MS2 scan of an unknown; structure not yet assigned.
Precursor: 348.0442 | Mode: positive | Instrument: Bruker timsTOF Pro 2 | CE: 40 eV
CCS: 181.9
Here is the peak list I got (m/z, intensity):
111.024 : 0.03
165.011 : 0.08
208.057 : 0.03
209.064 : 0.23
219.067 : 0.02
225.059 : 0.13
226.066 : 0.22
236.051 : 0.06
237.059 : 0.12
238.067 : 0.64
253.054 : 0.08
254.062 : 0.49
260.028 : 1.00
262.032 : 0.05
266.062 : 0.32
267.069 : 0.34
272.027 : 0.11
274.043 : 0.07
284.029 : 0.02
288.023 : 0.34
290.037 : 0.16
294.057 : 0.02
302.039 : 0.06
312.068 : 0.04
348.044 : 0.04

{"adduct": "[M+H]+", "neutral_losses": "C2H4O2 (acetic acid) to 288.023", "formula": "C17H11ClFNO4", "rdbe": "12", "groups": "carboxylic acid, benzene ring, aryl fluoride", "smiles": "O=C(O)COc1cccc(C=C(Cl)c2nc3cc(F)ccc3o2)c1"}
